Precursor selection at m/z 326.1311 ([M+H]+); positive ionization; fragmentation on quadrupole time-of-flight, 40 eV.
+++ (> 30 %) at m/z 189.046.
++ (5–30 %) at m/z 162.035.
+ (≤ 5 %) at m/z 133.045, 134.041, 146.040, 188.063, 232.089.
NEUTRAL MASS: 325.1227
CANDIDATE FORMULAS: C15H17F2N3O3 (+0.1 ppm), C18H16FN3O2 (+3.6 ppm), C15H20ClF4N (+5.5 ppm), C15H20FN3O2S (-6.8 ppm); 46 CHNOPSFCl formulas within 10 ppm
FORMULA: C18H16FN3O2
FRAGMENTS: 232.089 C12H11FN3O+, 189.046 C10H6FN2O+
RDBE: 12
SMILES: O=C(NCCOc1ccccc1)c1c[nH]nc1-c1ccc(F)cc1
NAME: 3-(4-fluorophenyl)-N-(2-phenoxyethyl)-1H-pyrazole-4-carboxamide
